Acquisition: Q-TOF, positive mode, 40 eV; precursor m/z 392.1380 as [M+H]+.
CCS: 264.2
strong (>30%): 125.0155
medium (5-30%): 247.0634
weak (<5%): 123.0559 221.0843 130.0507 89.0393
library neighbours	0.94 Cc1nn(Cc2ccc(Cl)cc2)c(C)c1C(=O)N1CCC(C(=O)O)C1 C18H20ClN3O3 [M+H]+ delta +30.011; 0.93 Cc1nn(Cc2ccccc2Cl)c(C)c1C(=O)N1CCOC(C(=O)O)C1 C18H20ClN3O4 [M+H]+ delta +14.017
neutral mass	391.1299
candidate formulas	C12H22ClN9O2S (+0.4 ppm), C19H22ClN3O4 (+2.1 ppm), C12H24F3N5O2S2 (-4.2 ppm), C15H23F5NO3P (-7.3 ppm), C13H27Cl2N3O6 (+7.8 ppm); 124 CHNOPSFCl formulas within 10 ppm
formula	C19H22ClN3O4
precursor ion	C19H23ClN3O4+
diagnostic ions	125.0155 = chlorobenzyl
smiles	Cc1nn(Cc2ccccc2Cl)c(C)c1C(=O)N1CCOC(CC(=O)O)C1
